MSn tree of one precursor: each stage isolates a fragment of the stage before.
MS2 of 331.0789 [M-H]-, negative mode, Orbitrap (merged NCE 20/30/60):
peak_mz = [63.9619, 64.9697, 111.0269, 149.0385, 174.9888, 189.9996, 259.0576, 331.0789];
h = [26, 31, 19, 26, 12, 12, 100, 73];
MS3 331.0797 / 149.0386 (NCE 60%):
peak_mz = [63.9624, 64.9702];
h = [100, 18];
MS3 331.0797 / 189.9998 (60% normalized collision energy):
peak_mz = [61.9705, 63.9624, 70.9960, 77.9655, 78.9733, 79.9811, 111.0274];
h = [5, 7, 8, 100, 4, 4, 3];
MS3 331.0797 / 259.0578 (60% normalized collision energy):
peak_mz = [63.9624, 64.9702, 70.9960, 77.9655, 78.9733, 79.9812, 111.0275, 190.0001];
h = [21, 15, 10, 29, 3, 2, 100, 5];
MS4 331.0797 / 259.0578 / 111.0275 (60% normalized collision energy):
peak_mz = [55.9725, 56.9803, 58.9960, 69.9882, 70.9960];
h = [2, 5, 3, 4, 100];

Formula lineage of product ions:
C13H19N2O4S2-, minus C9H10O2S gives C4H9N2O2S-
C13H19N2O4S2-, minus C7H11NO2 gives C6H8NO2S2-
C13H19N2O4S2-, minus C3H4O2 gives C10H15N2O2S2-, minus C4H8N2O2S gives C6H7S-
Formula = C13H20N2O4S2
Smiles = Cc1cc(C)c(S(=O)(=O)N2CCN(CCC(=O)O)CC2)s1
